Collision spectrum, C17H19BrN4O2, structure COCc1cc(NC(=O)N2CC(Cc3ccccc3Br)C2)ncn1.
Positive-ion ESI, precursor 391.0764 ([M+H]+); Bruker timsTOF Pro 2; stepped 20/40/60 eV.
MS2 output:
107.024 : 32 C5H3N2O+, 134.035 : 11 C6H4N3O+, 166.061 : 100 C7H8N3O2+, 168.965 : 19 C7H6Br+, 226.023 : 11 C10H13BrN+, 391.077 : 27 C17H20BrN4O2+
Ion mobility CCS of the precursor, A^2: 191.1
